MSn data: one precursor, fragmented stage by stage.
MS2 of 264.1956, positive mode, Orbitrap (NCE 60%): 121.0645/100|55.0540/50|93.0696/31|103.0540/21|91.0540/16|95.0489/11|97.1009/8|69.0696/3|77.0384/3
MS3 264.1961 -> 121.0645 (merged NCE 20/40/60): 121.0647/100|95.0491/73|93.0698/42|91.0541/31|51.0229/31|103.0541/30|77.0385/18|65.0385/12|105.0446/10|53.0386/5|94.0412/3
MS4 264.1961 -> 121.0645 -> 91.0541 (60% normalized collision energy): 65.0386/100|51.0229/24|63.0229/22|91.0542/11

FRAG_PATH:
C16H26NO2+ -(C8H17NO)-> C8H9O+ -(CH2O)-> C7H7+
Anyone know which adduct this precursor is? [M+H]+. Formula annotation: C16H25NO2. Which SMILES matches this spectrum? NCCC(O)c1cccc(OCC2CCCCC2)c1. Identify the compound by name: Emixustat.
